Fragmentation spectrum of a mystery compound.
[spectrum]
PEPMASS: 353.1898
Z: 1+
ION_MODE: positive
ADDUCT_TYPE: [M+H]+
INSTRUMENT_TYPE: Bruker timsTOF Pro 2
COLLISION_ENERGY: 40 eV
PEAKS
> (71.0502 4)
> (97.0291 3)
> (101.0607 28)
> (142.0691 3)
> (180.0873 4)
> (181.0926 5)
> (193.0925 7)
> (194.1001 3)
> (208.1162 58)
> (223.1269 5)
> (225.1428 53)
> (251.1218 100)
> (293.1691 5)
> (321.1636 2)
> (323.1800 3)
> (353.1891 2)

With [M+H]+ as the ion type, we get M = 353.1898 - 1.0073 = 352.1825.
Of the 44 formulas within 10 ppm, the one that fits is C18H28N2O3S (+1.3 ppm, RDBE 6).
Product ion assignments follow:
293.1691 C16H25N2OS+, loss of C2H4O2
251.1218 C13H19N2OS+, loss of C5H10O2
225.1428 C12H21N2S+, loss of C6H8O3
223.1269 C12H19N2S+, loss of C6H10O3
208.1162 C12H18NS+, loss of C6H11NO3
193.0925 C11H15NS+, loss of C7H14NO3
101.0607 C5H9O2+, loss of C13H20N2OS
Which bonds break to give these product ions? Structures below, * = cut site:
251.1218 *C(=O)N1CCC(c2nc(C(C)(C)C)cs2)CC1
225.1428 *N1CCC(c2nc(C(C)(C)C)cs2)CC1
223.1269 *N1CCC(c2nc(C(C)(C)C)cs2)CC1
208.1162 *CCC(CC*)c1nc(C(C)(C)C)cs1
The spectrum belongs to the C18H28N2O3S compound COC1(C(=O)N2CCC(c3nc(C(C)(C)C)cs3)CC2)CCOC1.
